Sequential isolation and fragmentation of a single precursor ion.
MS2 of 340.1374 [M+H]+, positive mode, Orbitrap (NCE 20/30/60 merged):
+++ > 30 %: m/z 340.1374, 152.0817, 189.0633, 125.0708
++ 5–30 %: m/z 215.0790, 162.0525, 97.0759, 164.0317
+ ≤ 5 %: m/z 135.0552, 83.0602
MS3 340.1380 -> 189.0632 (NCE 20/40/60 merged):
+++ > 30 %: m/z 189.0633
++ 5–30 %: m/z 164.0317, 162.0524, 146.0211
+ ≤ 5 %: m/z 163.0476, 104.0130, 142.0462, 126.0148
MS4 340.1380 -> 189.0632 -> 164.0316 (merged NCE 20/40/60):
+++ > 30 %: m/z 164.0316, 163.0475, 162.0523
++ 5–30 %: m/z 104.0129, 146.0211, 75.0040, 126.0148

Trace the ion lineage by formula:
C15H17F3N5O+ -(C7H9N3O)-> C8H8F3N2+
{"formula": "C15H16F3N5O", "smiles": "Cn1ccnc(N2CCN(c3ccc(C(F)(F)F)cn3)CC2)c1=O"}
